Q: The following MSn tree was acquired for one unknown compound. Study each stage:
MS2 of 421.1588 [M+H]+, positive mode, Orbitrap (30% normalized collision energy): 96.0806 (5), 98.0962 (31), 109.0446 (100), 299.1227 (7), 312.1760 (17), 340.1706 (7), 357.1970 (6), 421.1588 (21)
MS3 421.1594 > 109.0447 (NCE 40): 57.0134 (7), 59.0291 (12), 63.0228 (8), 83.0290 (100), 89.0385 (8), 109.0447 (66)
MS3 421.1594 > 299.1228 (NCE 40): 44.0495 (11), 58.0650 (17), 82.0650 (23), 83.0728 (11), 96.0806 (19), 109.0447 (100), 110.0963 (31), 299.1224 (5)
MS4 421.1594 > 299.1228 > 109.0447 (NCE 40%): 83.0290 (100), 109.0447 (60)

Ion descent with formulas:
C21H26FN2O4S+ -(C14H20N2O4S)-> C7H6F+
C21H26FN2O4S+ -(C7H6O2)-> C14H20FN2O2S+ -(C7H14N2O2S)-> C7H6F+
Question: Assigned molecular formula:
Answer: C21H25FN2O4S
Question: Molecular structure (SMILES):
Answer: O=C(COc1ccccc1)N1CCC(CNS(=O)(=O)Cc2cccc(F)c2)CC1
